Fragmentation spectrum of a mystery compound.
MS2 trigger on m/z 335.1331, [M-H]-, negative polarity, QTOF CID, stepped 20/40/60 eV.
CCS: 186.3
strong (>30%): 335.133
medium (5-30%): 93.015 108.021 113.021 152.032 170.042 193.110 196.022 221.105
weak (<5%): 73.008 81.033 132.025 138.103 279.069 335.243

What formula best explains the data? C16H18F2N4O2. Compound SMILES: CC(C)(C)n1cc(NC(=O)CNC(=O)c2cc(F)cc(F)c2)cn1. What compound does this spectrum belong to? N-(1-tert-butyl-1H-pyrazol-4-yl)-2-[(3,5-difluorophenyl)formamido]acetamide.
